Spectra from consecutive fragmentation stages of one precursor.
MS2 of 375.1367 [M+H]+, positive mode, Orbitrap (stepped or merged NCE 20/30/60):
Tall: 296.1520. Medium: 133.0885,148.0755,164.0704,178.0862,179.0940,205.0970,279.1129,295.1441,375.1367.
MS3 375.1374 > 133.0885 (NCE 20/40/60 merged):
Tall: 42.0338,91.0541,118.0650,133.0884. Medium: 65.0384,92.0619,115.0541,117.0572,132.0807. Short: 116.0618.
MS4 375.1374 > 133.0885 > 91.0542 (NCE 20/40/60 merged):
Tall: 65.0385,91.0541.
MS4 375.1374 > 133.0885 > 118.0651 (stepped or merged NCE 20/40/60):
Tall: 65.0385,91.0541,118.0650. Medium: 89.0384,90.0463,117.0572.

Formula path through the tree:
C19H23N2O4S+ -(C10H12NO4S)-> C9H11N+ -(C2H4N)-> C7H7+
C19H23N2O4S+ -(C10H12NO4S)-> C9H11N+ -(CH3)-> C8H8N+
Question: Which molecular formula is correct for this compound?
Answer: C19H22N2O4S
Question: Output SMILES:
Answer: COc1ccc(C2=NN(S(C)(=O)=O)C(c3cccc(C)c3)C2)cc1OC
